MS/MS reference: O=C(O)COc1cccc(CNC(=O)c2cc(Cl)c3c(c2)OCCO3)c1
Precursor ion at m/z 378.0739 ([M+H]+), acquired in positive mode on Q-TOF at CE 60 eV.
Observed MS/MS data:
77.0394 ... 26
79.0552 ... 7
91.0553 ... 6
107.0496 ... 100
112.9793 ... 5
113.0155 ... 2
140.9744 ... 14
165.0549 ... 12
169.0066 ... 5
197.0002 ... 10
CCS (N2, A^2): 188.6
